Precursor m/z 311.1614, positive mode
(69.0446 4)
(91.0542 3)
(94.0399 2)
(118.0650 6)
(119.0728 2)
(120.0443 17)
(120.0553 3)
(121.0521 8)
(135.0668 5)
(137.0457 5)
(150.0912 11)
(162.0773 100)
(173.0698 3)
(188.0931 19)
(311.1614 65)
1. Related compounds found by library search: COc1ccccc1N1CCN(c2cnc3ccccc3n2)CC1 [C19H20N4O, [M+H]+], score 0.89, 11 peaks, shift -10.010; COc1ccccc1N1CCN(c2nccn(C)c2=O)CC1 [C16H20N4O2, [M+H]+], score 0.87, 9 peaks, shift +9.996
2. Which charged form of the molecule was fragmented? [M+H]+
3. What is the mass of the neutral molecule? 310.1542
4. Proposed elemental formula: C16H18N6O
5. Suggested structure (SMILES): COc1ccccc1N1CCN(c2ncc(C#N)c(N)n2)CC1
6. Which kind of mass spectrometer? Orbitrap ID-X
7. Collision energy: merged NCE 20/30/60
